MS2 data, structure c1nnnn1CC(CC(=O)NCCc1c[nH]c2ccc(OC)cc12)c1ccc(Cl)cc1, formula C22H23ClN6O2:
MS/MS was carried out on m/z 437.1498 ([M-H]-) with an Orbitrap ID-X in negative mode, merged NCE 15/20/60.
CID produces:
abundant (above 30% of base peak)	69.020
less abundant (5-30%)	144.044, 367.120
low abundance (below 5%)	41.998 [CNO-], 130.086, 145.052
